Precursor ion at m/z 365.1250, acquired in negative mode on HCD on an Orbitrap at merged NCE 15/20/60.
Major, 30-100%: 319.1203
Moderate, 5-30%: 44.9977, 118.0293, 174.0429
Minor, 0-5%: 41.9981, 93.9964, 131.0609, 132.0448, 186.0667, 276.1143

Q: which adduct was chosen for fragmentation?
[M+HCOO]-
What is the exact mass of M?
320.1273
Proposed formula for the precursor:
C19H17N4O4-
Formula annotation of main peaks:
319.1203 C18H15N4O2-, 174.0429 C9H6N2O2-, 118.0293 C7H4NO-
Write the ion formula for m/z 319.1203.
C18H15N4O2-
Which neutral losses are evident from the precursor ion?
CH2O2 (formic acid from the adduct) to 319.1203
Class-specific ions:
41.9981 = cyanate
Composition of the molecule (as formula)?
C18H16N4O2
Ring/double-bond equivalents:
13
What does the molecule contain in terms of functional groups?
amide; benzene ring; imidazole
Enter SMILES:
C(=O)(Cc1noc2ccccc12)NCc1nc2ccccc2n1C
